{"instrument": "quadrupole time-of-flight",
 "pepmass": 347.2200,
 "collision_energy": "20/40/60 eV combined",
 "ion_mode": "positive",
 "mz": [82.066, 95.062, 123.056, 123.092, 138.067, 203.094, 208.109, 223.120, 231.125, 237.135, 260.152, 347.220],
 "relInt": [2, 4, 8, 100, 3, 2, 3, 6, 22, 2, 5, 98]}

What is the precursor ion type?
[M+H]+
Monoisotopic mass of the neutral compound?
346.2117
What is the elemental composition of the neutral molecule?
C17H26N6O2
Structure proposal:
CCc1nn(C)cc1CNC(=O)c1nn(C)cc1CN1CCC(O)C1
